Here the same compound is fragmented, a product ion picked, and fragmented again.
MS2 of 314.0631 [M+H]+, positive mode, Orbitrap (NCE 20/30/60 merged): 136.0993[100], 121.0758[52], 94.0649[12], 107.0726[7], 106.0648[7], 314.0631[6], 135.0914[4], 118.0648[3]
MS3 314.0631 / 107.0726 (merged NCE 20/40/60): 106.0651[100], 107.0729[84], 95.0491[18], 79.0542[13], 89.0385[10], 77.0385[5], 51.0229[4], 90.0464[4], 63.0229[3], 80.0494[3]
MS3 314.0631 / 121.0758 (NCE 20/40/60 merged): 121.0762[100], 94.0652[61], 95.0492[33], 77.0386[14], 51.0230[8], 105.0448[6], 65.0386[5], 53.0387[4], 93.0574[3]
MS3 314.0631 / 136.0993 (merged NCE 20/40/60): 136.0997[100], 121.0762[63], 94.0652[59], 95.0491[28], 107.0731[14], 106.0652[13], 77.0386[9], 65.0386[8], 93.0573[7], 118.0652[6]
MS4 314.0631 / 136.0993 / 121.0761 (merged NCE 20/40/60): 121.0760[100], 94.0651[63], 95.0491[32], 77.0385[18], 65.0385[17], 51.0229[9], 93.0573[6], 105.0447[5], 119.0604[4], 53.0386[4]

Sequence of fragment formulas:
C12H16N3O3S2+, minus C5H7N2O3S2 gives C7H9N+
C12H16N3O3S2+, minus C5H7NO3S2 gives C7H9N2+
C12H16N3O3S2+, minus C4H4NO3S2 gives C8H12N2+, minus CH3 gives C7H9N2+
- Candidate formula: C12H15N3O3S2
- Which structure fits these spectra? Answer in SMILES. COc1cc(S(=O)(=O)Nc2ccccc2N(C)C)sn1
